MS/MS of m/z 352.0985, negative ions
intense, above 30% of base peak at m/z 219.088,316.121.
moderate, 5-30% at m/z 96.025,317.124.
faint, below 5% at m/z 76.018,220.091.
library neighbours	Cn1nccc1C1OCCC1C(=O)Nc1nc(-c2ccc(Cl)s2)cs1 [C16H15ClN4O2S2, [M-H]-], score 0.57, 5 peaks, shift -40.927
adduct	[M+Cl]-
neutral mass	317.1288
formula	C15H16FN5O2
precursor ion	C15H16ClFN5O2-
fragments	316.121 C15H15FN5O2-; 219.088 C10H11N4O2-; 96.025 C5H3FN-
groups	amide; pyridine; pyrimidine; aryl fluoride
smiles	O=C(NC1CCOCC1Nc1ccncn1)c1ccncc1F
instrument	Bruker timsTOF Pro 2
collision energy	stepped 20/40/60 eV
ccs	190.5
